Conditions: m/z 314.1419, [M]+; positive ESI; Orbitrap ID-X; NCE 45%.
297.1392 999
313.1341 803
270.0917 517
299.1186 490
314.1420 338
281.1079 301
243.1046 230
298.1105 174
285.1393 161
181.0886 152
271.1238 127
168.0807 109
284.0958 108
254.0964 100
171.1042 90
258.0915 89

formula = C21H18N2O
precursor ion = C21H18N2O+
neutral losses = CH3 (a methyl radical) to 299.1186
smiles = CN(C)c1ccc(C=C2C(=O)Nc3ccccc32)c2ccccc12
name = MAZ51
